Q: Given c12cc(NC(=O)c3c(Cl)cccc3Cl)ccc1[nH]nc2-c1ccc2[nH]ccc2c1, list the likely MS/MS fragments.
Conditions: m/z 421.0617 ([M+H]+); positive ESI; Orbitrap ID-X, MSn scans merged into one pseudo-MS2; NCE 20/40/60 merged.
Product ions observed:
74.0151 18 C6H2+
86.9632 11
98.9996 2
108.9839 51 C6H2Cl+
109.9918 3 C6H3Cl+
126.9945 3
128.0023 4
134.0600 2
144.9607 6 C6H3Cl2+
162.9713 9
172.9557 100 C7H3Cl2O+
172.9668 36
193.0761 3
220.0872 9
221.0950 25
248.1059 7
250.0977 3
421.0619 12 C22H15Cl2N4O+
